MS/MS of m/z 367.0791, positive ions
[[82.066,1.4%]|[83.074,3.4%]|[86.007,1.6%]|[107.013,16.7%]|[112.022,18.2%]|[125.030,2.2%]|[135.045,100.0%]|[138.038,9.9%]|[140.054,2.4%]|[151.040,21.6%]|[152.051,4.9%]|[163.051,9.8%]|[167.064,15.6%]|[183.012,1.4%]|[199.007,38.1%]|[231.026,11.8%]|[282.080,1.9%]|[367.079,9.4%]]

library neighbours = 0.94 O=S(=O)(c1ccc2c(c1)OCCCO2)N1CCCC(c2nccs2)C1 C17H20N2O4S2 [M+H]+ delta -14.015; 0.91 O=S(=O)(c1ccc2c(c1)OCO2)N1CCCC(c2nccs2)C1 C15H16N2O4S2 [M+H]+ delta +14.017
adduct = [M+H]+
formula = C16H18N2O4S2
fragments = 199.007 C8H7O4S+, 167.064 C8H11N2S+, 135.045 C8H7O2+, 112.022 C5H6NS+, 107.013 C6H3O2+
smiles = O=S(=O)(c1ccc2c(c1)OCCO2)N1CCCC(c2nccs2)C1
instrument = Bruker timsTOF Pro 2
collision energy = 40 eV
